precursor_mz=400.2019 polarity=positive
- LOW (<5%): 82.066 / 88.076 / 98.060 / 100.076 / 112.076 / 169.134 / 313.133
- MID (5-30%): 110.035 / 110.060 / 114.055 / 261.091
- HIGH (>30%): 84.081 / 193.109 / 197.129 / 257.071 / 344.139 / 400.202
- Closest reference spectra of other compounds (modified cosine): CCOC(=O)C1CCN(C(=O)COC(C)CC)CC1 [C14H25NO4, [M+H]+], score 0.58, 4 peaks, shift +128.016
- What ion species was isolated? [M+H]+
- Which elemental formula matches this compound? C17H29N5O4S
- Fingerprint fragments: 84.081 = tetrahydropyridinium (piperidine type)
- Sum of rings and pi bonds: 6
- Identify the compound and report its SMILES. CC(C)(C)n1cc(NC(=O)N2CCCC(S(=O)(=O)N3CCOCC3)C2)cn1
- Which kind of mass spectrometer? Bruker timsTOF Pro 2
- Collision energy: 20/40/60 eV combined
- CCS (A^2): 198.1
